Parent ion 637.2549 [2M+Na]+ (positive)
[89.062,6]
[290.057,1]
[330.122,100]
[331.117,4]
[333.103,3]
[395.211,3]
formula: C18H17N3O2
fragments: 330.122 C18H17N3NaO2+
smiles: Cc1cc(C)cc(NC(=O)Cn2c(=O)cnc3ccccc32)c1
instrument: Bruker timsTOF Pro 2
collision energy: 40 eV
ccs: 253.7
